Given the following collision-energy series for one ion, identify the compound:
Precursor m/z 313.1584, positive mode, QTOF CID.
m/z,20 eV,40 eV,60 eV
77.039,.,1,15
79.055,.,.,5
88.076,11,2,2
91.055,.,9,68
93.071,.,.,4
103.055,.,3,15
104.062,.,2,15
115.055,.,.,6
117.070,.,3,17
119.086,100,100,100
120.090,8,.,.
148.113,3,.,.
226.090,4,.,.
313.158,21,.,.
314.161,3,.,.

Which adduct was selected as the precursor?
[M+H]+
Identify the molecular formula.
C15H24N2O3S
Output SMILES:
Cc1cc(C)cc(CNCCS(=O)(=O)N2CCOCC2)c1
